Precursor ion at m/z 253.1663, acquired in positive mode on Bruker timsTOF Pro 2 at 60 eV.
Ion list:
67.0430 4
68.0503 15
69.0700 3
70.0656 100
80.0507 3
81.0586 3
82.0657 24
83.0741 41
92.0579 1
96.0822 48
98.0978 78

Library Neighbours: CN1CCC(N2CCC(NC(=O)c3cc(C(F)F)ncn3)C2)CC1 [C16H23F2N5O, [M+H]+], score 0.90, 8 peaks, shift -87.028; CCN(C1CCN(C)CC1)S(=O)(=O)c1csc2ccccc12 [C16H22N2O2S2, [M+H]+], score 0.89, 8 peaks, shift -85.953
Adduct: [M+H]+
Neutral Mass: 252.1586
Formula: C12H20N4O2
Name: 3-(3,5-dimethyl-1,2-oxazol-4-yl)-1-(1-methylpiperidin-4-yl)urea
Smiles: CN1CCC(NC(=O)Nc2c(C)noc2C)CC1
